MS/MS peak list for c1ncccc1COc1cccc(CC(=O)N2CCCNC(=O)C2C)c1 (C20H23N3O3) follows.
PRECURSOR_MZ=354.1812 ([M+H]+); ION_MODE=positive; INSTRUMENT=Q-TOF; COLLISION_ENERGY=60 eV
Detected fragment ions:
strong (>30%): 93.057 [C6H7N+] 92.050 [C6H6N+] 198.092 [C13H12NO+]
medium (5-30%): 170.097 [C12H12N+] 134.037 197.083 [C13H11NO+] 191.094 [C11H13NO2+] 196.076 [C13H10NO+] 189.138 [C12H17N2+] 181.089 [C13H11N+] 154.066 [C11H8N+] 155.073 [C11H9N+] 86.060 [C4H8NO+] 217.133 [C13H17N2O+] 168.081 [C12H10N+] 161.107 [C10H13N2+]
